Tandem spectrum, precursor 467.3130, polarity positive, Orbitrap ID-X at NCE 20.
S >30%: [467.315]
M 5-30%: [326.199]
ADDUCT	[M+H]+
NEUTRAL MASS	466.3056
FORMULA	C26H38N6O2
FRAGMENTS	326.199 C18H24N5O+
SMILES	CC(C)CNc1nc(N2CCN(CC3CCCOC3)CC2)ncc1C(=O)NCc1ccccc1
